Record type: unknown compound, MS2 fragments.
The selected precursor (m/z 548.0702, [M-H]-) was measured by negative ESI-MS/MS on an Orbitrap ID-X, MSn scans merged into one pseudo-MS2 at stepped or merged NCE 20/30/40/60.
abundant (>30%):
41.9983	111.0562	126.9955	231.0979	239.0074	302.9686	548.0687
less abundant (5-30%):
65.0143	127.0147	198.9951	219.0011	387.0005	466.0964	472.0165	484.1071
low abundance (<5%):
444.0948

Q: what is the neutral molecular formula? C21H22ClF2N3O8S
Annotation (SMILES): c1c(S(=O)(=O)N2CCN(C(=O)OCCOC)CC2C(=O)NO)cc(F)c(Oc2ccc(Cl)cc2)c1F
